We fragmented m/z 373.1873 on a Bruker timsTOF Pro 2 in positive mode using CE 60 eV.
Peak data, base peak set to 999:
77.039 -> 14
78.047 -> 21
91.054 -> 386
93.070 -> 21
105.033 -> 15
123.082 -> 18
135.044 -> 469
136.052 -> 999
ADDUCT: [M+H]+
FORMULA: C19H24N4O4
SMILES: CCN1CC(C(=O)Nc2ccnn2Cc2cccc(OC)c2OC)CC1=O
